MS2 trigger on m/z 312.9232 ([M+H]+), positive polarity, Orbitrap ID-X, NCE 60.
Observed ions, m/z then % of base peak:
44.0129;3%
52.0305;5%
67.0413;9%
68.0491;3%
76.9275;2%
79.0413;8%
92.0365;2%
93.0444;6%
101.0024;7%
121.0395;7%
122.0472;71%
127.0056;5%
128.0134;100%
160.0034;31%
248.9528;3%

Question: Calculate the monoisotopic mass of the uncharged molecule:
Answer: 311.9163
Question: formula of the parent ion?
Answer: C7H7ClIN2O2+
Question: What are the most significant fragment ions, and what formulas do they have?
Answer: 128.0134 C5H5ClN2+, 127.0056 C5H4ClN2+, 122.0472 C6H6N2O+, 121.0395 C6H5N2O+, 93.0444 C5H5N2+
Question: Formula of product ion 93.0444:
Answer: C5H5N2+
Question: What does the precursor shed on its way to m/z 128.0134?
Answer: C2H2IO2
Question: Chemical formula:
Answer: C7H6ClIN2O2
Question: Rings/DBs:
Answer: 5
Question: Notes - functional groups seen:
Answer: ester, methoxy, aniline nitrogen, pyridine, aryl chloride
Question: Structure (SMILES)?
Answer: COC(=O)c1cc(N)nc(Cl)c1I
Question: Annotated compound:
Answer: Methyl 6-amino-2-chloro-3-iodoisonicotinate
